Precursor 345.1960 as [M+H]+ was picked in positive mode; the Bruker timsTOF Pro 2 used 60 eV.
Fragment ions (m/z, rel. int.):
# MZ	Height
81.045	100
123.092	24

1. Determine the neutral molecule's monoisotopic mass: 344.1882
2. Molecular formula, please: C15H28N4O3S
3. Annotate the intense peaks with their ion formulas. 123.092 C7H11N2+, 81.045 C4H5N2+
4. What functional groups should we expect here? methoxy, tertiary amine, sulfonamide, pyrazole
5. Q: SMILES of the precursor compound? CCCn1cc(CN2CCCN(S(=O)(=O)CCOC)CC2)cn1
6. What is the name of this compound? 1-(2-methoxyethanesulfonyl)-4-[(1-propyl-1H-pyrazol-4-yl)methyl]-1,4-diazepane
